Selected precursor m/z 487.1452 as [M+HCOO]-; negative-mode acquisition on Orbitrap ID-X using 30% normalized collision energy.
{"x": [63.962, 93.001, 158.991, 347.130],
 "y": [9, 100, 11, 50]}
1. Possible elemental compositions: C20H25F3N4S2 (-0.6 ppm), C22H23FN4O3S (-1.1 ppm), C15H23N8O6P (-1.9 ppm), C24H24ClFN2O3 (+2.4 ppm), C20H28ClF4O2P (+4.2 ppm); 127 CHNOPSFCl formulas within 5 ppm
2. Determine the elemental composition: C22H23FN4O3S
3. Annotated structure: CCS(=O)(=O)N1CCCc2cc(NC(=O)c3cc(-c4ccc(F)cc4)nn3C)ccc21
